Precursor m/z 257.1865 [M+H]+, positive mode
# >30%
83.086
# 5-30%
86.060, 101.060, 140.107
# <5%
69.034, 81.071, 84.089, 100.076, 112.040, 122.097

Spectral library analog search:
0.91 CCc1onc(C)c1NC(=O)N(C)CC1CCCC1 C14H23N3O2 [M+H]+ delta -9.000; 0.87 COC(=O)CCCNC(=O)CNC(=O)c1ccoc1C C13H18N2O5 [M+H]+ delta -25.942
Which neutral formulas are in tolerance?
C13H24N2O3 (+2.1 ppm), C11H21FN6 (-7.6 ppm), C13H24F4 (-8.5 ppm)
Which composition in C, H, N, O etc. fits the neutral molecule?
C13H24N2O3
IHD?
3
Functional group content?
ester; methoxy; urea
Structural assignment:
COC(=O)CCCNC(=O)N(C)C1CCCCC1
MS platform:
Bruker timsTOF Pro 2
Energy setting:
40 eV
Collision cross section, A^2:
163.9
